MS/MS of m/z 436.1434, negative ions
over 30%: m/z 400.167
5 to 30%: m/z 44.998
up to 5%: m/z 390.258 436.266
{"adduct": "[M+Cl]-", "candidate_formulas": "C24H23N3O3 (+0.1 ppm), C15H33FN3O2PS2 (+1.0 ppm), C18H24N7O2P (+2.7 ppm), C9H21F6N9O2 (+4.4 ppm); 52 CHNOPSFCl formulas within 5 ppm", "formula": "C24H23N3O3", "fragments": "400.167 C24H22N3O3-", "groups": "amide; benzene ring; pyridine", "smiles": "O=C(Nc1ccc(CNC(=O)c2ccccc2OCC2CC2)cc1)c1ccncc1", "instrument": "Orbitrap ID-X", "collision_energy": "NCE 15"}
